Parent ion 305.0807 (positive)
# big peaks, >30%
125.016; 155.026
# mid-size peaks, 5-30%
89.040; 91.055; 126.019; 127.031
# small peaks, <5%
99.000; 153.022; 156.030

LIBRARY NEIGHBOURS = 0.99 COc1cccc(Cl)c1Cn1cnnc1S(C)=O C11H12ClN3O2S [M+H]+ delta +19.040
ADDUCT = [M+H]+
CANDIDATE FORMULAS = C10H14FN4O4P (-0.8 ppm), C14H13ClN4O2 (+2.4 ppm), C11H13FN2O7 (+9.0 ppm); 70 CHNOPSFCl formulas within 10 ppm
FORMULA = C14H13ClN4O2
FRAGMENTS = 155.026 C8H8ClO+, 127.031 C7H8Cl+, 125.016 C7H6Cl+, 91.055 C7H7+, 89.040 C7H5+
RDBE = 10
GROUPS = methoxy, benzene ring, pyrazole, pyrimidine, aryl chloride
SMILES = COc1cccc(Cl)c1Cn1cnc2c(cnn2C)c1=O
NAME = 5-[(2-chloro-6-methoxyphenyl)methyl]-1-methyl-1H,4H,5H-pyrazolo[3,4-d]pyrimidin-4-one
INSTRUMENT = Bruker timsTOF Pro 2
COLLISION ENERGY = 40 eV
CCS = 162.2
